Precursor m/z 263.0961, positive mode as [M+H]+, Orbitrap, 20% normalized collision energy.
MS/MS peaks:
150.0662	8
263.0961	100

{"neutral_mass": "262.0888", "formula": "C12H14N4OS", "fragments": "150.0662 C7H8N3O+", "rdbe": "8", "smiles": "CNc1ccc(NC(=O)c2sc(C)nc2C)cn1"}
